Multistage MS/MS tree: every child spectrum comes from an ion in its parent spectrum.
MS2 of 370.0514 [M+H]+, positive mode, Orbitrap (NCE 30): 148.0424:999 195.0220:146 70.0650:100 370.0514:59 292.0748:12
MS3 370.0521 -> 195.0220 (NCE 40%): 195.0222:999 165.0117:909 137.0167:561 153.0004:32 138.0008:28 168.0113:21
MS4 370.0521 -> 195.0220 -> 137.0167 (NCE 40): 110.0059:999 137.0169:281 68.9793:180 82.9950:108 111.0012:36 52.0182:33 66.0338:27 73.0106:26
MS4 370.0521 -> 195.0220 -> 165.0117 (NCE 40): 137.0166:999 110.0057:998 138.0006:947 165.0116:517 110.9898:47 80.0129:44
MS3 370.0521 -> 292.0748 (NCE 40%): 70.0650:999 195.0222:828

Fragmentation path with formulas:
C14H16N3O5S2+ -(C6H9NO3S)-> C8H7N2O2S+ -(C2H2O2)-> C6H5N2S+
C14H16N3O5S2+ -(C6H9NO3S)-> C8H7N2O2S+ -(CH2O)-> C7H5N2OS+
C14H16N3O5S2+ -(CH2O2S)-> C13H14N3O3S+
What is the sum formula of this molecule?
C14H15N3O5S2
Give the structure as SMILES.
CS(=O)(=O)N1CCCC1C(=O)Nc1nc2cc3c(cc2s1)OCO3
